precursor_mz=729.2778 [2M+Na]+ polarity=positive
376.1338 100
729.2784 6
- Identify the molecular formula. C18H21F2NO4
- Instrument: Bruker timsTOF Pro 2
- Energy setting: 20 eV
- Collision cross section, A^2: 254.2
